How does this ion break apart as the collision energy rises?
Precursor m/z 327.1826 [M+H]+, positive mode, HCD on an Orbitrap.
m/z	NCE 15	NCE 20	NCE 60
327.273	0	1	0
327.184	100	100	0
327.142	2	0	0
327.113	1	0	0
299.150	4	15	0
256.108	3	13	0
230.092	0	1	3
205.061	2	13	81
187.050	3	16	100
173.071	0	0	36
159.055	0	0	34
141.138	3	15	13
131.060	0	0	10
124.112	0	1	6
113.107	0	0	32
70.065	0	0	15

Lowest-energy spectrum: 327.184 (C18H23N4O2+) on top. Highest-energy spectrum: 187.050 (C10H7N2O2+) on top.
Fragment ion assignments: 299.150 C16H19N4O2+; 256.108 C14H14N3O2+; 187.050 C10H7N2O2+; 159.055 C9H7N2O+; 141.138 C8H17N2+; 113.107 C6H13N2+; 70.065 C4H8N+. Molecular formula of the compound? C18H22N4O2. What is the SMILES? Cc1ccc2c(=O)c(C(=O)N3CCC(N4CCCC4)C3)c[nH]c2n1.
